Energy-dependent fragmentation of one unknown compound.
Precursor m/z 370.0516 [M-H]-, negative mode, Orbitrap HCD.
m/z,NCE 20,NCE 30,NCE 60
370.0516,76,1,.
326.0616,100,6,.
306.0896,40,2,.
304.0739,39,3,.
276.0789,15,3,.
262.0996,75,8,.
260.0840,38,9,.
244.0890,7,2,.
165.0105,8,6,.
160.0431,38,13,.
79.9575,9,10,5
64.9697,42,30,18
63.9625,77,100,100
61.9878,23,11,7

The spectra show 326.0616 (C15H17ClNO3S-) as the strongest signal at low energy, with 63.9625 (O2S-) taking its place at high energy.
1. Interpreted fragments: 326.0616 C15H17ClNO3S-, 306.0896 C16H17ClNO3-, 304.0739 C16H15ClNO3-, 276.0789 C15H15ClNO2-, 262.0996 C15H17ClNO-, 260.0840 C15H15ClNO-, 160.0431 C6H10NO2S-, 79.9575 O3S-
2. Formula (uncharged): C16H18ClNO5S
3. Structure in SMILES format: O=C(O)C1CCS(=O)(=O)C12CN(C(=O)CCc1ccccc1Cl)C2
